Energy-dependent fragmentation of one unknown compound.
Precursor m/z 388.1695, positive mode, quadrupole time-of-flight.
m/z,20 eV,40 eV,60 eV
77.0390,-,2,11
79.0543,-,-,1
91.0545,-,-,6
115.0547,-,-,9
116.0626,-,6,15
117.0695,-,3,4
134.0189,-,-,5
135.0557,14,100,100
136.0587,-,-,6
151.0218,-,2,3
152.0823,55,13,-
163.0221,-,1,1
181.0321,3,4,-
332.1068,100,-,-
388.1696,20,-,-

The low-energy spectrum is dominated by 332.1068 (C16H18N3O3S+), the high-energy spectrum by 135.0557 (C7H7N2O+).
1. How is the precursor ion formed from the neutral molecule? [M+H]+
2. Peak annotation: 332.1068 C16H18N3O3S+, 152.0823 C7H10N3O+, 135.0557 C7H7N2O+, 116.0626 C9H8+, 77.0390 C6H5+
3. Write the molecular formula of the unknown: C20H25N3O3S
4. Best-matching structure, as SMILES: CC(C)(C)n1nc(C(=O)NC2CCS(=O)(=O)c3ccccc32)cc1C1CC1
